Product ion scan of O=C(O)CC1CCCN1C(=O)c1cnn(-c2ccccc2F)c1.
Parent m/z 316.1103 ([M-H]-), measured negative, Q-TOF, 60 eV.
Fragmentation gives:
75.024 (9, C6H3-), 90.035 (11, C6H4N-), 95.030 (29, C6H4F-), 110.041 (100), 114.035 (34), 134.041 (55), 141.045 (52, C9H5N2-), 156.034 (4), 161.052 (6, C9H6FN2-)
Collision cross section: 174.7
